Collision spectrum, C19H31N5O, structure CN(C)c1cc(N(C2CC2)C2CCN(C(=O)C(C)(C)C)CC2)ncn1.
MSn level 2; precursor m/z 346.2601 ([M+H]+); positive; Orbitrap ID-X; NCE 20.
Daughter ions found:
57.070 ... 12% [C4H9+],
166.123 ... 6% [C10H16NO+],
168.138 ... 9% [C10H18NO+],
179.129 ... 4% [C9H15N4+],
346.259 ... 100% [C19H32N5O+]
